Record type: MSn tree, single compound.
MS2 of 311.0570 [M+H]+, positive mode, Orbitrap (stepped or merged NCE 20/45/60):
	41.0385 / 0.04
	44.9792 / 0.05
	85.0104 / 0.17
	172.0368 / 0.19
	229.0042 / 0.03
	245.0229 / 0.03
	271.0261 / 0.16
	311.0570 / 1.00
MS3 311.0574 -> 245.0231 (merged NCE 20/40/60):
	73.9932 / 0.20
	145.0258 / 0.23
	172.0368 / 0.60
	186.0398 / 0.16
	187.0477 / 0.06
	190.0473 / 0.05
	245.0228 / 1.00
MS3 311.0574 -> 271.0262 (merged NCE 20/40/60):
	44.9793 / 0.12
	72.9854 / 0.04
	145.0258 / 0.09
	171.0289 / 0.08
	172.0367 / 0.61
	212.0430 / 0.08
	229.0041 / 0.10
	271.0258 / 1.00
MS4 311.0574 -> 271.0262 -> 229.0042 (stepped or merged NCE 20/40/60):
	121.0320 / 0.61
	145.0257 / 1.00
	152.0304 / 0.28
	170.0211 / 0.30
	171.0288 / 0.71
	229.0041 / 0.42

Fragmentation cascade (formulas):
C13H10F3N4S+ -(C3H4)-> C10H6F3N4S+ -(CH2N2)-> C9H4F3N2S+
Composition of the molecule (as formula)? C13H9F3N4S
Structure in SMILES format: s1c(C2CC2)nn2c(-c3cccc(C(F)(F)F)c3)nnc12
What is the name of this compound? 6-cyclopropyl-3-[3-(trifluoromethyl)phenyl][1,2,4]triazolo[3,4-b][1,3,4]thiadiazole
